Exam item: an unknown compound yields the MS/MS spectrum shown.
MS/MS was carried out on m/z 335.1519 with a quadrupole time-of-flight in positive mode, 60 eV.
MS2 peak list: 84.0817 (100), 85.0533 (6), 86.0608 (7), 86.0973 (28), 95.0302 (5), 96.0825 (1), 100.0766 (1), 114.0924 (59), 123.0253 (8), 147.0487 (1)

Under [M+H]+, neutral M equals 335.1519 - 1.0073 = 334.1446 Da.
Elemental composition C16H19FN4O3 (+1.5 ppm, RDBE 9), picked from 54 formulas within 10 ppm.
Observed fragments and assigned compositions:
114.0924 C6H12NO+, loss of C10H8FN3O2
95.0302 C6H4F+, loss of C10H16N4O3
86.0973 C5H12N+, loss of C11H8FN3O3
86.0608 C4H8NO+, loss of C12H12FN3O2
84.0817 C5H10N+, loss of C11H10FN3O3
Annotated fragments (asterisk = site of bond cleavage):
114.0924 *C1CN(CC)CCO1
95.0302 *c1ccccc1F
86.0973 *CCN(C*)CC
84.0817 *CCN(C*)CC
Annotation: CCN1CCOC(C(=O)NCc2noc(-c3ccccc3F)n2)C1, C16H19FN4O3
